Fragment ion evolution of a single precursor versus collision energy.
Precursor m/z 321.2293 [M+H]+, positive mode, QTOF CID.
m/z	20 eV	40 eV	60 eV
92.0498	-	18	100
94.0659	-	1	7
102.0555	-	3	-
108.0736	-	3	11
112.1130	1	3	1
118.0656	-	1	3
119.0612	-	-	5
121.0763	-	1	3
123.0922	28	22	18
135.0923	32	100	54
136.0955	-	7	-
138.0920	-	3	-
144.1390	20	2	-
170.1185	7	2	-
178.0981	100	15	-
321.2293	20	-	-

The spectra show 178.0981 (C9H12N3O+) as the strongest signal at low energy, with 92.0498 (C6H6N+) taking its place at high energy.
FRAGMENTS: 178.0981 C9H12N3O+; 144.1390 C8H18NO+; 135.0923 C8H11N2+; 123.0922 C7H11N2+; 92.0498 C6H6N+
FORMULA: C17H28N4O2
NAME: N-{[2-(dimethylamino)pyridin-3-yl]methyl}-4-(methoxymethyl)azepane-1-carboxamide
SMILES: COCC1CCCN(C(=O)NCc2cccnc2N(C)C)CC1
